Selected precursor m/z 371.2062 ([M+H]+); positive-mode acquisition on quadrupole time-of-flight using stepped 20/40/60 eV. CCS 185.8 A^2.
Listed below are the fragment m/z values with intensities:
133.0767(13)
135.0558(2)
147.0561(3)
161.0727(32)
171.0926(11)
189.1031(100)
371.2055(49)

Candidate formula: C18H25F3N4O. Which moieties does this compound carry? amide; tertiary amine; aniline nitrogen; pyridine; piperidine; piperazine; trifluoromethyl. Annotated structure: CC1CN(C(=O)c2cccnc2N2CCCCC2)CCN1CC(F)(F)F.
